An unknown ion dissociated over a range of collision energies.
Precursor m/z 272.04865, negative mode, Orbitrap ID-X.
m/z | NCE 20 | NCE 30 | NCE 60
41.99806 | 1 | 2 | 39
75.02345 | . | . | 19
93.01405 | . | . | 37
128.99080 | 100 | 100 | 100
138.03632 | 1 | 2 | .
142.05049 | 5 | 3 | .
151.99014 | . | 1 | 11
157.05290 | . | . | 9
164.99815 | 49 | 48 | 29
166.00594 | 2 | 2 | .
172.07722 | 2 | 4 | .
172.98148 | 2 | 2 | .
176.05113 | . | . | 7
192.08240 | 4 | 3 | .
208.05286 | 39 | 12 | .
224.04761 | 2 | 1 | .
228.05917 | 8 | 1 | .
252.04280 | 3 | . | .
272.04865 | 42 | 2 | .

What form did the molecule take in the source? [M-H]-. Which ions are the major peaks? 208.05286 C11H11ClNO-; 151.99014 C7H3ClNO-; 128.99080 C6H3ClF-; 93.01405 C6H2F-; 75.02345 C6H3-; 41.99806 CNO-. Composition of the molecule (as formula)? C12H13ClFNO3. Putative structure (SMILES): CC(C)C(NC(=O)c1cc(Cl)ccc1F)C(=O)O.
